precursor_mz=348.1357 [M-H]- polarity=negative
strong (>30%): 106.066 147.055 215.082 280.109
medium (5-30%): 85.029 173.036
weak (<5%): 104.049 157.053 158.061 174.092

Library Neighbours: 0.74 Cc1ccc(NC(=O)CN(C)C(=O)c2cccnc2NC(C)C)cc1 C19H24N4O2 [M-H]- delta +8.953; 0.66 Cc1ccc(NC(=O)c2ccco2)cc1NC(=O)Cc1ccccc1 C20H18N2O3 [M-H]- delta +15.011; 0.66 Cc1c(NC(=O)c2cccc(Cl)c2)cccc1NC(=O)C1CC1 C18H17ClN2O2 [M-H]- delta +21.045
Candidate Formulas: C11H21FN7O3P (+0.6 ppm), C20H19N3O3 (+1.0 ppm), C14H21F2N3O5 (-5.6 ppm), C17H29Cl2NS (+9.2 ppm), C12H20FN5O6 (+9.2 ppm); 65 CHNOPSFCl formulas within 10 ppm
Formula: C20H19N3O3
Groups: amide; benzene ring
Smiles: Cc1nc2cc(NC(=O)c3ccccc3N(C)C(=O)C3CC3)ccc2o1
Instrument: Bruker timsTOF Pro 2
Collision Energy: 40 eV
Ccs: 189.0
